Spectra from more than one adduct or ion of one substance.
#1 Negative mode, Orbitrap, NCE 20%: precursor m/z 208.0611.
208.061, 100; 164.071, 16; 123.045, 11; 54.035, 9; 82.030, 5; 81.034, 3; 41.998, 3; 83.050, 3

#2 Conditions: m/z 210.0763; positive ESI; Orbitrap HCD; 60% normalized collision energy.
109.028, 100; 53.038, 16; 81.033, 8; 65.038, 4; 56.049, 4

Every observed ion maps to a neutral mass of 209.0684 from 208.0611 as [M-H]-, 209.0690 from 210.0763 as [M+H]+.
What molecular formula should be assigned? C10H11NO4. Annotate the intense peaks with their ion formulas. from the [M-H]- precursor, 164.071 C9H10NO2-, 82.030 C4H4NO-, 81.034 C5H5O-, 54.035 C3H4N-. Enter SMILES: c1coc(C(=O)NC2(C(=O)O)CC2)c1C.
